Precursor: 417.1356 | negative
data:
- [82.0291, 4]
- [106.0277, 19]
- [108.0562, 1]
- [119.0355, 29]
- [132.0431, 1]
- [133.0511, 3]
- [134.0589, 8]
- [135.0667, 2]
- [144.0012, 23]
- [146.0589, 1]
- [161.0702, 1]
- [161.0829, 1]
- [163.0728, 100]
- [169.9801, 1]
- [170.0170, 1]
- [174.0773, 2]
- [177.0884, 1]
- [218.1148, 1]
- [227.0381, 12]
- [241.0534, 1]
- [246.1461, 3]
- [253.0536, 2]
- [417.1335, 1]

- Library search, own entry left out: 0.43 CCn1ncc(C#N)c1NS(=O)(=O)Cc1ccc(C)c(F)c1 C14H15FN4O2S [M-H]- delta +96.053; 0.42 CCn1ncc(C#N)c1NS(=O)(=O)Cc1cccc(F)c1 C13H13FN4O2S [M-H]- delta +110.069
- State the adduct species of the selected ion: [M-H]-
- Formulas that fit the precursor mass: C14H24F6O7 (+0.6 ppm), C18H20ClFN8O (-0.9 ppm), C15H26ClF3N4O2S (+2.8 ppm), C14H21F2N8O3P (-3.2 ppm); 95 CHNOPSFCl formulas within 5 ppm
- MolecularFormula: C18H20ClFN8O
- Assign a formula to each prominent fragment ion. 246.1461 C11H16N7-
- Best-matching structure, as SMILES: CCn1nnc2c(N3CCN(CC(=O)Nc4ccc(F)c(Cl)c4)CC3)ncnc21
- Instrument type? Orbitrap ID-X
- Which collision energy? NCE 45
